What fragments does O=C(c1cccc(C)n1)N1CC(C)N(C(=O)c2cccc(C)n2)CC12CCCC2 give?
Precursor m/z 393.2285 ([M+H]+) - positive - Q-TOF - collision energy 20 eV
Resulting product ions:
- Abundant, over 30%: 393.2290 [C23H29N4O2+], 313.1666 [C17H21N4O2+], 177.1028 [C10H13N2O+]
- Less abundant, 5 to 30%: 256.1815 [C16H22N3+], 375.2187 [C23H27N4O+], 217.1342 [C13H17N2O+], 295.1560 [C17H19N4O+], 257.1782
- Low abundance, up to 5%: 137.0716 [C7H9N2O+]
CCS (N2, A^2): 186.5
